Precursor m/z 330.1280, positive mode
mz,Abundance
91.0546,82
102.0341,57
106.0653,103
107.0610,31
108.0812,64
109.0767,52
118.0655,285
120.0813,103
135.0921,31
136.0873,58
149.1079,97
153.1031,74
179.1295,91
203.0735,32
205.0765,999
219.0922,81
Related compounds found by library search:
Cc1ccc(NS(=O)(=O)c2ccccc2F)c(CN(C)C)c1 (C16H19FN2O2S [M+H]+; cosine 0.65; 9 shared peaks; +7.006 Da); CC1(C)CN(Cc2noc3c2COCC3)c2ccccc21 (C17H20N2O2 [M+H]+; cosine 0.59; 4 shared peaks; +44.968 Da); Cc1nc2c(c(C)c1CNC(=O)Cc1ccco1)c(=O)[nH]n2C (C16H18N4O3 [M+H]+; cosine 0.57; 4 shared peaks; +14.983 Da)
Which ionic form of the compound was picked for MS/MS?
[M+H]+
What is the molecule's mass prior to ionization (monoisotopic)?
329.1198
State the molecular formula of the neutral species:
C17H19N3O2S
The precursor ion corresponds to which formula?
C17H20N3O2S+
Main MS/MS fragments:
149.1079 C9H13N2+, 120.0813 C8H10N+, 118.0655 C8H8N+, 108.0812 C7H10N+, 106.0653 C7H8N+, 102.0341 C7H4N+, 91.0546 C7H7+
What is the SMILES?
Cc1ccc(NS(=O)(=O)c2ccc(C#N)cc2)c(CN(C)C)c1
Instrument:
Bruker timsTOF Pro 2
Which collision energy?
60 eV
Collision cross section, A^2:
178.3
